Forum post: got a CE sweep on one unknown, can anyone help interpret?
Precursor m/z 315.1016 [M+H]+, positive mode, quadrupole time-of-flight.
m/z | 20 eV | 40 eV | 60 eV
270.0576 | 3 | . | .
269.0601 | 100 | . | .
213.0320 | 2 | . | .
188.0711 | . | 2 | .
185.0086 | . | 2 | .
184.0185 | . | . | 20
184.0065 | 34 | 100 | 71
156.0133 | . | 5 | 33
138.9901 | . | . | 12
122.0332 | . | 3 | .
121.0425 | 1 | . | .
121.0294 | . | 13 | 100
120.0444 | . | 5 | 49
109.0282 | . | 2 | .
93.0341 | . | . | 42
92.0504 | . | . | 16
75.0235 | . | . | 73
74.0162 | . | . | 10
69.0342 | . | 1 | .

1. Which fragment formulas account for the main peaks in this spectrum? 269.0601 C11H13N2O4S+, 184.0065 C7H6NO3S+, 156.0133 C6H6NO2S+, 120.0444 C7H6NO+, 92.0504 C6H6N+, 75.0235 C6H3+, 74.0162 C6H2+
2. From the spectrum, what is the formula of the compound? C13H18N2O5S
3. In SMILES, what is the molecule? CCOC(=O)C(C)CNC(=O)c1ccc(S(N)(=O)=O)cc1
